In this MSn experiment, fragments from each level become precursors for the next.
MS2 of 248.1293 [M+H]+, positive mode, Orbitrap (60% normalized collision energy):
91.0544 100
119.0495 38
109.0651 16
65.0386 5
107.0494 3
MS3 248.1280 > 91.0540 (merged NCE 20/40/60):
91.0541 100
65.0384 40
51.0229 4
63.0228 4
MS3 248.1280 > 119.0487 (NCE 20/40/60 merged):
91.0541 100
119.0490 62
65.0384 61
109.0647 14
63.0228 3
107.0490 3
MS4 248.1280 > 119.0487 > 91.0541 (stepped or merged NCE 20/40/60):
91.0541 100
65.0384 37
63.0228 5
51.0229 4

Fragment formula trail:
C14H18NO3+ -(C7H11NO3)-> C7H7+
C14H18NO3+ -(C6H11NO2)-> C8H7O+ -(CO)-> C7H7+
Formula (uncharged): C14H17NO3
Common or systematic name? 1-(2-METHYLBENZOYL)PIPERIDINE-2-CARBOXYLIC ACID
Resolved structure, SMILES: Cc1ccccc1C(=O)N1CCCCC1C(=O)O
